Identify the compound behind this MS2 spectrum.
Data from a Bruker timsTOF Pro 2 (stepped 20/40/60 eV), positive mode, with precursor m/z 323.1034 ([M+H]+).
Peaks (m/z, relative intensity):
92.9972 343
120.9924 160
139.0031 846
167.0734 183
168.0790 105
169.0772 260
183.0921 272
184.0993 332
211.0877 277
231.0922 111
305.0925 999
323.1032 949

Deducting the [M+H]+ adduct from the precursor gives 323.1034 - 1.0073 = 322.0961 Da.
Q: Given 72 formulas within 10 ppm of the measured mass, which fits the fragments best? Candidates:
C15H15FN2O5 -1.2 ppm, 100%
C9H16FN6O4P +2.0 ppm, 100%
C18H14N2O4 +2.4 ppm, 100%
Rather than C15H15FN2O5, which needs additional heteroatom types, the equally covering C18H14N2O4 is selected (+2.4 ppm, RDBE 13).
Which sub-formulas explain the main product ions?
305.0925 C18H13N2O3+, loss of water (H2O)
211.0877 C13H11N2O+, loss of C5H4O3
184.0993 C12H12N2+, loss of C6H3O4
139.0031 C6H3O4+, loss of C12H12N2
92.9972 C5HO2+, loss of C13H14N2O2
Annotated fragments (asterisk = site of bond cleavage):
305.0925 *C(=O)c1coc(C(=O)Nc2ccccc2Nc2ccccc2)c1
211.0877 *C(=O)Nc1ccccc1Nc1ccccc1
184.0993 *Nc1ccccc1Nc1ccccc1
139.0031 *C(=O)c1cc(C(=O)O)co1
Candidate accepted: c1ccc(Nc2ccccc2)c(NC(=O)c2cc(C(=O)O)co2)c1, C18H14N2O4.
